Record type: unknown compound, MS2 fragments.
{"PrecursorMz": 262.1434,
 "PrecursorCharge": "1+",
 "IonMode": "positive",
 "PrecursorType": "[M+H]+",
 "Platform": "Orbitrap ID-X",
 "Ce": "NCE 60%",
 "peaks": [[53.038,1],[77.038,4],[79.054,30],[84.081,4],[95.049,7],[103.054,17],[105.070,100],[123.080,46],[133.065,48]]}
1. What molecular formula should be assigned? C15H19NO3
2. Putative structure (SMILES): OC(=O)C1CCCCN1C(=O)c1cc(C)cc(C)c1
3. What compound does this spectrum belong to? 1-(3,5-DIMETHYLBENZOYL)PIPERIDINE-2-CARBOXYLIC ACID
